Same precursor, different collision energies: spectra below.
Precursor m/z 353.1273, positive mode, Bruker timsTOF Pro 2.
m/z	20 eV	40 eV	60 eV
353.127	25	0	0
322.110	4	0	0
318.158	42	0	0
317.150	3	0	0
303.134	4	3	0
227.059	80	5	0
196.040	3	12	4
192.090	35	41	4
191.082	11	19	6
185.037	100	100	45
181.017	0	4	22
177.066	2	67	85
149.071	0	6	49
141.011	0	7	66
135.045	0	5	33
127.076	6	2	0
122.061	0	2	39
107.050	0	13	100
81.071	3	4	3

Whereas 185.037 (C9H10ClO2+) is the most intense fragment under gentle conditions, 107.050 (C7H7O+) prevails under harsh ones.
{"adduct": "[M+H]+", "fragments": "318.158 C17H22N2O4+, 227.059 C10H12ClN2O2+, 192.090 C10H12N2O2+, 191.082 C10H11N2O2+, 185.037 C9H10ClO2+, 149.071 C8H9N2O+, 141.011 C7H6ClO+, 135.045 C8H7O2+", "formula": "C17H21ClN2O4", "smiles": "COc1ccc(Cc2noc(C3CCOC(C)C3)n2)c(Cl)c1OC"}
